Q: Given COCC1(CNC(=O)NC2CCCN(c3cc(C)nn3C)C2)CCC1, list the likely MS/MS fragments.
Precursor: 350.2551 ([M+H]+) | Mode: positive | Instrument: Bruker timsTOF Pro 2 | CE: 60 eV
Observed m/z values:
m_z = 124.087; ab = 100 / m_z = 150.103; ab = 89 / m_z = 178.134; ab = 76 / m_z = 122.072; ab = 63 / m_z = 110.072; ab = 58 / m_z = 221.140; ab = 52 / m_z = 81.070; ab = 41 / m_z = 163.111; ab = 35 / m_z = 79.054; ab = 31 / m_z = 164.118; ab = 27 / m_z = 83.060; ab = 25 / m_z = 206.117; ab = 23
